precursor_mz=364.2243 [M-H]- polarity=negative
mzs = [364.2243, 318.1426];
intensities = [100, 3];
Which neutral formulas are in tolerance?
C19H31N3O4 (+0.3 ppm), C17H33F2N3OS (+0.9 ppm), C19H37ClFNS (-1.0 ppm), C12H31N9O2S (-1.5 ppm); 14 CHNOPSFCl formulas within 5 ppm
Provide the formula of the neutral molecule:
C19H31N3O4
Unsaturation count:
6
MS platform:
Orbitrap ID-X
CE:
NCE 20%
